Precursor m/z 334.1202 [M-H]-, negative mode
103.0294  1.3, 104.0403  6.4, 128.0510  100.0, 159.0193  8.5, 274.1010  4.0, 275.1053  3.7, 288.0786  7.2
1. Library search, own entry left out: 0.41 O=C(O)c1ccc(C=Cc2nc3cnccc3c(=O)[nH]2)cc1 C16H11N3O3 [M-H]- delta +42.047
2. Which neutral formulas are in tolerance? C10H19FN7O3P (+1.1 ppm), C19H17N3O3 (+1.4 ppm), C15H21F3NO2P (+3.8 ppm), C9H23F2N5O2S2 (+4.0 ppm), C14H23F2N3S2 (-8.0 ppm); 59 CHNOPSFCl formulas within 10 ppm
3. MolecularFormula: C19H17N3O3
4. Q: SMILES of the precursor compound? C(=O)(OC)N(C)c1ccc(NC(=O)c2cccc3ncccc23)cc1
5. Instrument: Bruker timsTOF Pro 2
6. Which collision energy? 60 eV
7. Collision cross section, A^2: 188.4
